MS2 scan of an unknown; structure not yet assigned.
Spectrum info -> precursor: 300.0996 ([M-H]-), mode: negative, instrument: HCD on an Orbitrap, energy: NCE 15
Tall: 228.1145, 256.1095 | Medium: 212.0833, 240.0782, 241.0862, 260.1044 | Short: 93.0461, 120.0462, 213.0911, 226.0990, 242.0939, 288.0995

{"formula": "C15H15N3O4", "smiles": "COc1ccc(C(NC(=O)c2cc(C)ncn2)C(=O)O)cc1"}
